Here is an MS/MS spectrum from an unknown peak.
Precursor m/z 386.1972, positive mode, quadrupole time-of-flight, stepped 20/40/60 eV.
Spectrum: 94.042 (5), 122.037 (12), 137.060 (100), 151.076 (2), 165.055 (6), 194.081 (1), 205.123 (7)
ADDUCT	[M+H]+
FORMULA	C22H27NO5
GROUPS	amide, methoxy, benzene ring
SMILES	COc1cc(OC)cc(C(=O)NCc2ccc(OC3CCCC3)c(OC)c2)c1
